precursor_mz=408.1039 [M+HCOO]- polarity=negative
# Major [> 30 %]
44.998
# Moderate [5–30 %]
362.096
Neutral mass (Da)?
363.1053
Formula:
C17H18FN3O3S
To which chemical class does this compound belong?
Quinolines and derivatives / Quinoline carboxylic acids
What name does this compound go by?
Rufloxacin
What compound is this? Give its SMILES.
CN1CCN(c2c(F)cc3c(=O)c(C(=O)O)cn4c3c2SCC4)CC1
MS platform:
Orbitrap ID-X
CE:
NCE 15%
